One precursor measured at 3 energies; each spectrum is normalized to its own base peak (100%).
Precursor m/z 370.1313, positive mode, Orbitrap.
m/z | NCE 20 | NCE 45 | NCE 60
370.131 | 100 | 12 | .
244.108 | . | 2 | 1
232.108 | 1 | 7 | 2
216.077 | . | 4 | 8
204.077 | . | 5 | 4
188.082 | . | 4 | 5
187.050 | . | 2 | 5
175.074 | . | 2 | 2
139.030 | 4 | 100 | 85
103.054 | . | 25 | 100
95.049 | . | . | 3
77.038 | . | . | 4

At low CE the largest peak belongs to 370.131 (C20H21ClN3O2+); by high CE, 103.054 (C8H7+) is largest.
Adduct: [M+H]+
Fragments: 139.030 C8H8Cl+; 103.054 C8H7+
Formula: C20H20ClN3O2
Smiles: CCOc1ccccc1-n1ccnc(NCCc2ccc(Cl)cc2)c1=O
